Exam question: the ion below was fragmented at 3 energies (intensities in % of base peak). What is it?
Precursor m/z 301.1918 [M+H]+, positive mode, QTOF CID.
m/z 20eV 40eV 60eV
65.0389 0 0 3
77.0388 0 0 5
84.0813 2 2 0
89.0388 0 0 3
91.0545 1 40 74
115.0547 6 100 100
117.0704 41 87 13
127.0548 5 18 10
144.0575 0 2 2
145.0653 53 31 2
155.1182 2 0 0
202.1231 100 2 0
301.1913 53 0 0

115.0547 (C9H7+) becomes the base peak at high energy, while 202.1231 (C13H16NO+) holds that role at low energy.
1. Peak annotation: 202.1231 C13H16NO+; 145.0653 C10H9O+; 127.0548 C10H7+; 117.0704 C9H9+; 115.0547 C9H7+; 91.0545 C7H7+
2. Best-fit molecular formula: C18H24N2O2
3. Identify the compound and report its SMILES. C#CCOc1ccccc1CN(C)C(C)C(=O)N1CCCC1
